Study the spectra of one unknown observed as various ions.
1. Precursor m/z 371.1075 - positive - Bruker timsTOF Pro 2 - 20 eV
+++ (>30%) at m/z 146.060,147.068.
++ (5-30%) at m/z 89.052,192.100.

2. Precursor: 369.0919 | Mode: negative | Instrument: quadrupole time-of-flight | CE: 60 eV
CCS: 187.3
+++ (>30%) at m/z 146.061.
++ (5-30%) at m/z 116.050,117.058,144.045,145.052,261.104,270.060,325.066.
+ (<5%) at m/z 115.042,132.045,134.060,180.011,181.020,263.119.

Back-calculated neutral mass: 370.1002 from 371.1075 as [M+H]+, 370.0992 from 369.0919 as [M-H]-.
Question: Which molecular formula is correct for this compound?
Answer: C19H18N2O4S
Question: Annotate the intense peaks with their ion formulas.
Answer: from the [M+H]+ precursor, 147.068 C9H9NO+; 146.060 C9H8NO+
Question: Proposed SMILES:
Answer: CC(=O)N1CCc2ccc(S(=O)(=O)Nc3ccc4occ(C)c4c3)cc21
Question: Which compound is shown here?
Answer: 1-acetyl-N-(3-methyl-1-benzofuran-5-yl)-2,3-dihydro-1H-indole-6-sulfonamide
